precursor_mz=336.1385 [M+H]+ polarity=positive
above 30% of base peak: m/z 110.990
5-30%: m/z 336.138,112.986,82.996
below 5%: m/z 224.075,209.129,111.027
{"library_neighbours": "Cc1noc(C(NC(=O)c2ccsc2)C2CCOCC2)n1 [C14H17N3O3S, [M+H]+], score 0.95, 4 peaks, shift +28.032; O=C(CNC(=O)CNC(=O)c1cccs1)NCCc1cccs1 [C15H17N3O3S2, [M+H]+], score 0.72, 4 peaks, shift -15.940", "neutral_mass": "335.1304", "formula": "C16H21N3O3S", "fragments": "224.075 C11H14NO2S+; 110.990 C5H3OS+; 82.996 C4H3S+", "smiles": "CC(C)c1noc(C(NC(=O)c2ccsc2)C2CCOCC2)n1", "instrument": "Bruker timsTOF Pro 2", "collision_energy": "stepped 20/40/60 eV", "ccs": "179.2"}
